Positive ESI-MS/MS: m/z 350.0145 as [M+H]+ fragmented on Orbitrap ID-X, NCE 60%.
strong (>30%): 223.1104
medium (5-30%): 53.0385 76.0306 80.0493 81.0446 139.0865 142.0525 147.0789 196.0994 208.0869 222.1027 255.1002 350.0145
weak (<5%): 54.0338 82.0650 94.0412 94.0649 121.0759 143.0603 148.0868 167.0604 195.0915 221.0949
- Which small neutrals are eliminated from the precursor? I (an iodine radical) to 223.1104; HI (hydrogen iodide) to 222.1027
- Which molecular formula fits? C14H12IN3
- Give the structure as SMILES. Cc1cc(C)n2nc(-c3ccc(I)cc3)cc2n1
